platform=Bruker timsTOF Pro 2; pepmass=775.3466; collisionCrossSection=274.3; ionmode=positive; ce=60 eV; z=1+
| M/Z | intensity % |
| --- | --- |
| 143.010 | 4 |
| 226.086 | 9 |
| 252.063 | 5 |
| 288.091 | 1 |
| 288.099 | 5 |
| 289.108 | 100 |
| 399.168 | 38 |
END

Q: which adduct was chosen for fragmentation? [2M+Na]+. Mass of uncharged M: 376.1787. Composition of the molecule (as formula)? C23H24N2O3. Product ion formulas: 399.168 C23H24N2NaO3+; 288.099 C17H15NNaO2+; 252.063 C13H11NNaO3+; 143.010 C7H4NaO2+. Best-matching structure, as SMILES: Cc1noc(C)c1COc1ccccc1C(=O)NCC1(c2ccccc2)CC1.
